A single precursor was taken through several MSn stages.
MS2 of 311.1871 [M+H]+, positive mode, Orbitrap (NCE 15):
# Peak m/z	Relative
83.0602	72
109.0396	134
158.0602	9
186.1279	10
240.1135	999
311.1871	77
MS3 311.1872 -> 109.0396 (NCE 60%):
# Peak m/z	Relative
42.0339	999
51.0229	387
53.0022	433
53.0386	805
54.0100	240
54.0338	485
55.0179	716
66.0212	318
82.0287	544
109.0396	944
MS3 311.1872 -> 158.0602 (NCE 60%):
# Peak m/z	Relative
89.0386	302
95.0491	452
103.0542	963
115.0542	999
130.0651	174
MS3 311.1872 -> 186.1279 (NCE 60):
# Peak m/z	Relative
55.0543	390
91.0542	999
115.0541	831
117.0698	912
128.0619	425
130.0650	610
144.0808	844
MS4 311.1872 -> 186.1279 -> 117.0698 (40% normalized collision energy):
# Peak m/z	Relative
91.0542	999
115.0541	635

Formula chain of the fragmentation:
C18H23N4O+ -(C13H18N2)-> C5H5N2O+
C18H23N4O+ -(C8H15N3)-> C10H8NO+
C18H23N4O+ -(C5H7N3O)-> C13H16N+ -(C4H7N)-> C9H9+
Q: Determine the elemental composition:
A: C18H22N4O
Q: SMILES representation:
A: Cn1cc(C(=O)Nc2ccc(C3CC3NCC3CC3)cc2)cn1
